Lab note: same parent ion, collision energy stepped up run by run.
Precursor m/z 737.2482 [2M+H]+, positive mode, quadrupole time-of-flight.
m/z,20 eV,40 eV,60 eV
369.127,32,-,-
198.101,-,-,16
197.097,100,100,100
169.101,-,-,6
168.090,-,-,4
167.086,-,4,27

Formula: C20H20N2O3S
Smiles: COc1ccc(-c2ccccc2)cc1CNc1ccc(S(N)(=O)=O)cc1
Name: 4-[({4-methoxy-[1,1'-biphenyl]-3-yl}methyl)amino]benzene-1-sulfonamide
